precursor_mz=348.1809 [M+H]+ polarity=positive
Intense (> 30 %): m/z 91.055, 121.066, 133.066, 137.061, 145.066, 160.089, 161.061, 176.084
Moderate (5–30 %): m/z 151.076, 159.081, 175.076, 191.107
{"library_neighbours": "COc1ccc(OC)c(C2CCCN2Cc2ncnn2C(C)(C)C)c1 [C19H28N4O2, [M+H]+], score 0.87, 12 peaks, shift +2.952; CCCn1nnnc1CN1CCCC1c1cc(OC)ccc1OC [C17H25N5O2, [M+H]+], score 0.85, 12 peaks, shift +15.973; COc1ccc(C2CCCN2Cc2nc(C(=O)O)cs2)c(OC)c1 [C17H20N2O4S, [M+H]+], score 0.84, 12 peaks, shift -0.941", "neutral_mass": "347.1733", "candidate_formulas": "C19H25NO5 (+1.0 ppm), C20H26FNOS (+4.9 ppm), C12H22FN7O4 (+5.5 ppm), C15H26F5NS (+8.7 ppm); 41 CHNOPSFCl formulas within 10 ppm", "formula": "C19H25NO5", "precursor_ion": "C19H26NO5+", "smiles": "COc1ccc(C2CCCN2C(=O)C2CCC(C(=O)O)C2)c(OC)c1", "instrument": "Bruker timsTOF Pro 2", "collision_energy": "60 eV", "ccs": "180.4"}
